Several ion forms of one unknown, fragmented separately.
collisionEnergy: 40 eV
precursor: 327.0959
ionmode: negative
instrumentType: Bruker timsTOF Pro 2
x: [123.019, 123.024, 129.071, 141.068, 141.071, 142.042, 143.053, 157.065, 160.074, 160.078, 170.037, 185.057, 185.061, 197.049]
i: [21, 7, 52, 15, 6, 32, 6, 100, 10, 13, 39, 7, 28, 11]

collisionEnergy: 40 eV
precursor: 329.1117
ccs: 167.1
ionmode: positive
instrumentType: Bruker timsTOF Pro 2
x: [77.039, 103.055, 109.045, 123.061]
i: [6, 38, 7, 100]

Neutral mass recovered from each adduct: 328.1032 from 327.0959 as [M-H]-, 328.1044 from 329.1117 as [M+H]+.
{"formula": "C15H15F3N2O3", "fragments": "from the [M+H]+ precursor, 103.055 C8H7+, 77.039 C6H5+", "smiles": "Cc1onc(OC(F)F)c1NC(=O)CC(C)c1ccccc1F", "name": "N-[3-(difluoromethoxy)-5-methyl-1,2-oxazol-4-yl]-3-(2-fluorophenyl)butanamide"}
